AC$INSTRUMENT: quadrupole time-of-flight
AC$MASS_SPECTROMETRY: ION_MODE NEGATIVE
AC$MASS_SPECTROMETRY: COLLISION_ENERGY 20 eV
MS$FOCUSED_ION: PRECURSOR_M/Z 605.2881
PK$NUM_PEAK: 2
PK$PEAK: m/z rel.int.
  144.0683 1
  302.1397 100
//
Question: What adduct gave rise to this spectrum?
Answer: [2M-H]-
Question: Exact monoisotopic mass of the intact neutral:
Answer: 303.1471
Question: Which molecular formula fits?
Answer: C17H21NO4
Question: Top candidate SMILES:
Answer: c12ccccc1CCCC2C(=O)N1CCOC(CC(=O)O)C1
